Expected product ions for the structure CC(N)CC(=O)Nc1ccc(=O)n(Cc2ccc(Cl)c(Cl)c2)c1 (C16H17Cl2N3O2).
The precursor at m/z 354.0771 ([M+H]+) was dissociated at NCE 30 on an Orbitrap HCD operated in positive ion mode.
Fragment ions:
44.049:0.18 / 111.055:0.14 / 158.976:1.00 / 172.992:0.02 / 202.018:0.04 / 269.024:0.14 /
311.035:0.22
